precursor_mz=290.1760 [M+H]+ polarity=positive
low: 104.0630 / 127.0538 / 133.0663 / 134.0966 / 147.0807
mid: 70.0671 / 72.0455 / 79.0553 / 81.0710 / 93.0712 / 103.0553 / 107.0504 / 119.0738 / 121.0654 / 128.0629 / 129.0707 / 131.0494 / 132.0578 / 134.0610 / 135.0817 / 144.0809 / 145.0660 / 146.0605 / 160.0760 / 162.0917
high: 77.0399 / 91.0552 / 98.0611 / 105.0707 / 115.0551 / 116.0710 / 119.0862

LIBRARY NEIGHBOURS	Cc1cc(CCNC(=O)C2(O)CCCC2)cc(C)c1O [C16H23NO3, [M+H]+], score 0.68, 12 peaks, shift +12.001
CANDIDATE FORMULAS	C17H23NO3 (+3.2 ppm), C15H20FN5 (-5.4 ppm), C14H27NO3S (-8.4 ppm); 12 CHNOPSFCl formulas within 10 ppm
FORMULA	C17H23NO3
FRAGMENTS	116.0710 C5H10NO2+; 105.0707 C8H9+; 91.0552 C7H7+
DIAGNOSTIC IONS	91.0552 = benzyl/tropylium; 77.0399 = phenyl
GROUPS	amide; benzene ring
SMILES	Cc1ccc2c(c1)CN(C(=O)C(C)OCC1CC1)CCO2
INSTRUMENT	Bruker timsTOF Pro 2
COLLISION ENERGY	60 eV
CCS	166.9
